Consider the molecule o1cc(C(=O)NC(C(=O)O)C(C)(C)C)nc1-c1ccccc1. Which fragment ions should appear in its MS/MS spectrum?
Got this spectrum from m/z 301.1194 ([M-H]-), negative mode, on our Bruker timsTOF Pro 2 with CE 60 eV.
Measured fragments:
(65.998,14)(C3NO-)  (67.030,4)(C3H3N2-)  (77.039,7)(C6H5-)  (95.024,29)(C4H3N2O-)  (116.050,21)(C8H6N-)  (117.036,100)  (126.034,5)(C9H4N-)  (144.045,37)(C9H6NO-)  (158.049,6)(C9H6N2O-)  (171.055,42)(C10H7N2O-)
